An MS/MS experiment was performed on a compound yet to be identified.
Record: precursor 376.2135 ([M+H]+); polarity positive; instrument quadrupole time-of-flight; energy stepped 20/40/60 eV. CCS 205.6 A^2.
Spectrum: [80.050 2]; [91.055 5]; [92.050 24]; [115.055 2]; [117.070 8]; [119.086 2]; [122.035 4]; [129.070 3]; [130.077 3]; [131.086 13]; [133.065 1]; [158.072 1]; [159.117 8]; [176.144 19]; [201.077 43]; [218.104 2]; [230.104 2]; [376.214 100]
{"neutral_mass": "375.2059", "precursor_ion": "C22H26N5O+", "fragments": "201.077 C10H9N4O+, 176.144 C12H18N+, 131.086 C10H11+, 117.070 C9H9+, 92.050 C6H6N+", "diagnostic_ions": "91.055 = benzyl/tropylium", "formula": "C22H25N5O", "rdbe": "13", "groups": "urea; benzene ring; pyridine; pyrrolidine; pyrazole", "smiles": "c1cc(NC(=O)N2CCC(c3ccc(CC)cc3)C2)nn1Cc1ccncc1"}
